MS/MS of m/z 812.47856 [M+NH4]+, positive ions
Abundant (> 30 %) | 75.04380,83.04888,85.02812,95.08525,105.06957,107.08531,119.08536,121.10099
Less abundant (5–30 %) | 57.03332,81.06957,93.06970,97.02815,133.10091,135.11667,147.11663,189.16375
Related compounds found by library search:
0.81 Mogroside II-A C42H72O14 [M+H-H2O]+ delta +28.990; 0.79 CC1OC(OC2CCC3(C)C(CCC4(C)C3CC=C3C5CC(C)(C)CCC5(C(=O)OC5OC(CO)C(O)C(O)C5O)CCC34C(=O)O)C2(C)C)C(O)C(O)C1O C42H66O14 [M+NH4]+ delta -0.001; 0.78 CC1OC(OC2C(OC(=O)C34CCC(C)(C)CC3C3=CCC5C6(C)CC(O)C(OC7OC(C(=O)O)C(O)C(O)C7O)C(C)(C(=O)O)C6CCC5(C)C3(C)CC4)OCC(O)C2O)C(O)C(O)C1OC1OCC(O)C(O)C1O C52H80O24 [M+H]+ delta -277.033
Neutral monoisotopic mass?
794.4453
What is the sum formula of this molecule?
C42H66O14
Assign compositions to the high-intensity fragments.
119.08536 C9H11+; 107.08531 C8H11+; 95.08525 C7H11+; 85.02812 C4H5O2+; 75.04380 C3H7O2+
Structural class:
Terpene glycosides
Annotation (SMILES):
CC1CCC2(C(=O)O)CCC3(C(=O)O)C(=CCC4C5(C)CCC(OC6OC(C)C(O)C(OC7OC(CO)C(O)C(O)C7O)C6O)C(C)(C)C5CCC43C)C2C1C
Compound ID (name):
Quinovic acid glycoside 2
Instrument:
Orbitrap ID-X
Collision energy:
NCE 60
